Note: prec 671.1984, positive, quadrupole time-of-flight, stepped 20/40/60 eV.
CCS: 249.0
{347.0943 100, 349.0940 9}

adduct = [2M+Na]+
formula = C17H16N4OS
fragments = 347.0943 C17H16N4NaOS+
